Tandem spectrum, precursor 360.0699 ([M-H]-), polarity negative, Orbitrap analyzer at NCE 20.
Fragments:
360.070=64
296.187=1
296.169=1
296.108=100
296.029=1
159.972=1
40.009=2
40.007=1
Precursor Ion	C18H15FNO4S-
Formula	C18H16FNO4S
Rdbe	11
Smiles	O1C(c2ccc(S(N)(=O)=O)cc2)=C(c2cccc(F)c2)C(=O)C1(C)C
Name	Polmacoxib
